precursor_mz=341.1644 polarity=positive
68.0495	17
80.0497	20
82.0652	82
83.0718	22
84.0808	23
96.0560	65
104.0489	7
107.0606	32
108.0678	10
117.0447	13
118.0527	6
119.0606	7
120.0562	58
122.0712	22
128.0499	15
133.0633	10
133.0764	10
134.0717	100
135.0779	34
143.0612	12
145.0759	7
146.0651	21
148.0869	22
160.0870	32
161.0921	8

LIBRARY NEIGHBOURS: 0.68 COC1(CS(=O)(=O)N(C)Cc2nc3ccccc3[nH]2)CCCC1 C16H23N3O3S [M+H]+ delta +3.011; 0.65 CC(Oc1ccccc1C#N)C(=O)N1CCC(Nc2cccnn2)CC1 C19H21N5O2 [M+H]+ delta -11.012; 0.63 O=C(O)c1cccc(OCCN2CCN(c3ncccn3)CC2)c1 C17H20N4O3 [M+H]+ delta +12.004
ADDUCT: [M+H]+
FORMULA: C15H24N4O3S
PRECURSOR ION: C15H25N4O3S+
FRAGMENTS: 160.0870 C9H10N3+, 148.0869 C8H10N3+, 134.0717 C7H8N3+, 120.0562 C6H6N3+, 107.0606 C6H7N2+, 96.0560 C4H6N3+, 84.0808 C5H10N+, 82.0652 C5H8N+
SMILES: CCCS(=O)(=O)C(C)C(=O)N1CCC(Nc2cccnn2)CC1
INSTRUMENT: Bruker timsTOF Pro 2
COLLISION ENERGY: 60 eV
CCS: 174.6
